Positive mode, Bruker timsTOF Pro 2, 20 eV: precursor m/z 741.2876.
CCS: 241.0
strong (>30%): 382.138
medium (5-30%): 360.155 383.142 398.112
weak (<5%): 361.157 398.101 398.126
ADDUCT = [2M+Na]+
FORMULA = C18H21N3O5
PRECURSOR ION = C36H42N6NaO10+
